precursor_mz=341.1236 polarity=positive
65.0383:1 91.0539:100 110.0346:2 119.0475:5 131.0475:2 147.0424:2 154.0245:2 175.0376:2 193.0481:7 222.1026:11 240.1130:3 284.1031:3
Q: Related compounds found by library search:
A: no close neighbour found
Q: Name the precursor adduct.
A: [M+H]+
Q: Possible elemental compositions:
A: C19H23Cl2F (+0.7 ppm), C16H20O8 (+1.5 ppm), C17H16N4O4 (-2.4 ppm); 37 CHNOPSFCl formulas within 5 ppm
Q: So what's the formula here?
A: C17H16N4O4
Q: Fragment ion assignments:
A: 222.1026 C14H12N3+; 119.0475 C6H5N3+; 91.0539 C7H7+
Q: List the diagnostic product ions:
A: 91.0539 = benzyl/tropylium
Q: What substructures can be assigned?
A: carboxylic acid; amide; benzene ring; pyridine
Q: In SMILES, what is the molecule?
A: O=C(O)CNC(=O)c1c(=O)cc(CCc2ccccc2)n2[nH]cnc12
Q: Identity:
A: Enarodustat
Q: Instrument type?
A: Orbitrap ID-X
Q: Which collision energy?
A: NCE 60
